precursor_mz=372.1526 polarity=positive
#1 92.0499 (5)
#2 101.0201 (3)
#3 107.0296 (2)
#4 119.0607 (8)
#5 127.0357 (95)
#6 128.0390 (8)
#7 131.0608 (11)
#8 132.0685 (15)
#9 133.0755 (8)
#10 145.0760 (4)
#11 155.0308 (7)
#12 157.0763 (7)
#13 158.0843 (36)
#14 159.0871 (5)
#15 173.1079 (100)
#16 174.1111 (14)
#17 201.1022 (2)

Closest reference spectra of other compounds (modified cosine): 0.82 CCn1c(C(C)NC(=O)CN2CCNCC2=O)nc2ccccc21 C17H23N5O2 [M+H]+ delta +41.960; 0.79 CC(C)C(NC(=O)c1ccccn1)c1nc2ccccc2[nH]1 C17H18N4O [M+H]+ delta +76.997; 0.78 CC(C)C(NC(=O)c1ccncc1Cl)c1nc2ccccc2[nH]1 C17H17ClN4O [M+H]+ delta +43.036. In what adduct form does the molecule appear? [M+H]+. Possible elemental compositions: C20H19F2N3O2 (+2.1 ppm), C19H24ClF2NO2 (-2.8 ppm), C11H22F5N3O5 (-7.1 ppm); 82 CHNOPSFCl formulas within 10 ppm. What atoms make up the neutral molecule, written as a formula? C20H19F2N3O2. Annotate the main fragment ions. 173.1079 C11H13N2+; 158.0843 C10H10N2+; 132.0685 C8H8N2+; 131.0608 C8H7N2+; 127.0357 C7H5F2+. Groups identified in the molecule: amide; benzene ring; imidazole; aryl fluoride. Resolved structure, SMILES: CC(C)(Cc1nc2ccccc2[nH]1)C(=O)NC1COc2cc(F)cc(F)c21. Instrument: Bruker timsTOF Pro 2. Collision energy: 60 eV. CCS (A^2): 188.8.
